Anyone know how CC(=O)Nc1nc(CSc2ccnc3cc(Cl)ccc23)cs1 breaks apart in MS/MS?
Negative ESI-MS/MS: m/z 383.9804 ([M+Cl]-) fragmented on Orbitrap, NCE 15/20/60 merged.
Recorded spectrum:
# Strong (30-100%)
193.9827 / 348.0026 [C15H11ClN3OS2-]
# Medium (5-30%)
117.0339
